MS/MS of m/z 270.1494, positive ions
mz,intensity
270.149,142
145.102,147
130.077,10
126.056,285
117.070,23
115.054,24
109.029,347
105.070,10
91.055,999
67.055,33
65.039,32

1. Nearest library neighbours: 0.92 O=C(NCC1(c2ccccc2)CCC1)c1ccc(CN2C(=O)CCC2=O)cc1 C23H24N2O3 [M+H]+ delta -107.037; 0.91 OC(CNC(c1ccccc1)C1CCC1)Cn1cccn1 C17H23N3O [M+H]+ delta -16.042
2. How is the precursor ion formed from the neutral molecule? [M+H]+
3. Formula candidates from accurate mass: C17H19NO2 (+2.0 ppm), C12H20ClN5 (+5.2 ppm), C12H19F4NO (+6.9 ppm), C9H24ClN5S (-7.3 ppm); 16 CHNOPSFCl formulas within 10 ppm
4. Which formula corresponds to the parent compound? C17H19NO2
5. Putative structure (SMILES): Cc1ccoc1C(=O)NCC1(c2ccccc2)CCC1
6. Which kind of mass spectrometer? Bruker timsTOF Pro 2
7. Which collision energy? 20/40/60 eV combined
8. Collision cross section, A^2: 159.5
